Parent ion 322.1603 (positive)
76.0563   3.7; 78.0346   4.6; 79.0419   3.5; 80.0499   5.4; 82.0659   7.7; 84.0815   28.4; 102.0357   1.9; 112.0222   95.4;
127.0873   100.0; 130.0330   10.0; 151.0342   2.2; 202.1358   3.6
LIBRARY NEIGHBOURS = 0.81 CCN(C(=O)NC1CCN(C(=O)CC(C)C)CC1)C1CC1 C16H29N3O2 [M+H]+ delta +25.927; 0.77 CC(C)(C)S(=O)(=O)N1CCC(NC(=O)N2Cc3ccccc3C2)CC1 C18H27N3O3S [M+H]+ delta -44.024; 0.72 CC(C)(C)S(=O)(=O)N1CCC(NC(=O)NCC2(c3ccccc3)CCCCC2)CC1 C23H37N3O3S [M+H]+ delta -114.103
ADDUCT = [M+H]+
FORMULA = C13H24FN3O3S
RDBE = 3
SMILES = CC(C)(C)S(=O)(=O)N1CCC(NC(=O)N2CC(F)C2)CC1
INSTRUMENT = Bruker timsTOF Pro 2
COLLISION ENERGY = 40 eV
CCS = 167.2
